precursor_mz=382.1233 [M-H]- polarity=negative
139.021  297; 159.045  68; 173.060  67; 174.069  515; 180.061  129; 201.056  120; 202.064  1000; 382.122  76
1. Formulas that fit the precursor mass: C20H21N3O3S (+0.6 ppm), C23H17F4N (+2.3 ppm), C15H21F4N3O2S (+4.0 ppm), C10H19F6N7S (-5.5 ppm), C10H22ClF4N7S (+6.2 ppm); 114 CHNOPSFCl formulas within 10 ppm
2. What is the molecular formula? C20H21N3O3S
3. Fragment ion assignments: 201.056 C12H9O3-, 180.061 C8H10N3S-, 173.060 C11H9O2-, 159.045 C10H7O2-
4. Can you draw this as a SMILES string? CCc1cc2c(CSc3nnc(C4CC4)n3C3CC3)cc(=O)oc2cc1O
5. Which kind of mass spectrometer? Bruker timsTOF Pro 2
6. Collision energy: 40 eV
7. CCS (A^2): 185.8
